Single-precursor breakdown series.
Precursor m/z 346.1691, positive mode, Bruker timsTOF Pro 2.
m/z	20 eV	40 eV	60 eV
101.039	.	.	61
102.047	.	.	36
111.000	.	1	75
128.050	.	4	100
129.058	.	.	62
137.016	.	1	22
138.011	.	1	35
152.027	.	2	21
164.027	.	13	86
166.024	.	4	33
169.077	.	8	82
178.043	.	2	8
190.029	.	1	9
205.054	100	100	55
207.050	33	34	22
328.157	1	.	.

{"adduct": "[M+H]+", "fragments": "205.054 C11H10ClN2+, 169.077 C11H9N2+, 111.000 C6H4Cl+", "formula": "C19H24ClN3O", "smiles": "Cc1nn(-c2ccccc2Cl)cc1CNCC(O)(C1CC1)C1CC1"}
